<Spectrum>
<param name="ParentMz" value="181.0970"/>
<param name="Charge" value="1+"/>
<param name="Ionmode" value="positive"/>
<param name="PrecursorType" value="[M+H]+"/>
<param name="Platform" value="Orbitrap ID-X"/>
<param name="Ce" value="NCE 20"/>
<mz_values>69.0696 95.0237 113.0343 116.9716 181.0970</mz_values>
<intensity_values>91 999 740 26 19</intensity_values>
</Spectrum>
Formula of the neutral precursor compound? C9H12N2O2. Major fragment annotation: 113.0343 C4H5N2O2+; 95.0237 C4H3N2O+; 69.0696 C5H9+. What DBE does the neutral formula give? 5. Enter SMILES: O=C(O)c1ccnn1C1CCCC1.
